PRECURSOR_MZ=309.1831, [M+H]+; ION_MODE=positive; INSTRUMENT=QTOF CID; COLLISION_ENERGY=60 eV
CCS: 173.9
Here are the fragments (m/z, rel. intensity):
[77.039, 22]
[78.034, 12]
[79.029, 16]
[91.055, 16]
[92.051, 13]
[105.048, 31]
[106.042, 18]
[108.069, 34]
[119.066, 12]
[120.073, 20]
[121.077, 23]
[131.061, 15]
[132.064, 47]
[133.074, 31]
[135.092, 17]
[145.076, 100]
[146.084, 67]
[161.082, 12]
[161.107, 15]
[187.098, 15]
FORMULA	C17H20N6
SMILES	c1(CC)nc(C#N)cc(N2CCCC(c3ccnc(C)n3)C2)n1
